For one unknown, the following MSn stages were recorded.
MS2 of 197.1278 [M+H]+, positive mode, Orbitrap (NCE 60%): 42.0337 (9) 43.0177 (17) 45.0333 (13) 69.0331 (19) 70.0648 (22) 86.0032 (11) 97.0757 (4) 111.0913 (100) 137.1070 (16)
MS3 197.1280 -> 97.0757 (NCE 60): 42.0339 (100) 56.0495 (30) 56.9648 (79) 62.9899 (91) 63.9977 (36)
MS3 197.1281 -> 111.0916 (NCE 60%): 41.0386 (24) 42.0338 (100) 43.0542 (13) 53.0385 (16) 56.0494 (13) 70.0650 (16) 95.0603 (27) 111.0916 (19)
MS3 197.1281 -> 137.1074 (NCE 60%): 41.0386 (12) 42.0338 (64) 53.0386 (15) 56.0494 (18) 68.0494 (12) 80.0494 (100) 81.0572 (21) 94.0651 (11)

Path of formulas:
C10H17N2O2+ -(C5H8O2)-> C5H9N2+
C10H17N2O2+ -(C4H6O2)-> C6H11N2+
C10H17N2O2+ -(C2H4O2)-> C8H13N2+
Anyone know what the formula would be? C10H16N2O2. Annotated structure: Cc1nn(C(C)CC(=O)O)c(C)c1C.
